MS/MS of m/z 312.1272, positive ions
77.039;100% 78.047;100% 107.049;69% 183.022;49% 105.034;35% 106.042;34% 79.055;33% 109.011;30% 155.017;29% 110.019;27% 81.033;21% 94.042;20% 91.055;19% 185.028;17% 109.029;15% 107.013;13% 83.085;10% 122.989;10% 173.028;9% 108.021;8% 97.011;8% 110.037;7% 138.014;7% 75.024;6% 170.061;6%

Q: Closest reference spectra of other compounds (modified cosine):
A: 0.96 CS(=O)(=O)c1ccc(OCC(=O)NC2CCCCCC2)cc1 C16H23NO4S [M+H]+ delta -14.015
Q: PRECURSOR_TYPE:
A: [M+H]+
Q: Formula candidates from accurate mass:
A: C15H21NO4S (+2.6 ppm), C11H20F2N3O3P (-3.6 ppm), C8H16ClF2N9 (+4.5 ppm), C9H22N5O3PS (+5.9 ppm), C8H18FN7O3S (+7.5 ppm); 35 CHNOPSFCl formulas within 10 ppm
Q: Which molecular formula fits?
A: C15H21NO4S
Q: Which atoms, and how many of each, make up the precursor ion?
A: C15H22NO4S+
Q: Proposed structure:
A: CS(=O)(=O)c1ccc(OCC(=O)NC2CCCCC2)cc1
Q: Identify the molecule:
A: N-cyclohexyl-2-(4-methanesulfonylphenoxy)acetamide
Q: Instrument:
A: Bruker timsTOF Pro 2
Q: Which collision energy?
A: 60 eV
Q: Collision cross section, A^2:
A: 185.6
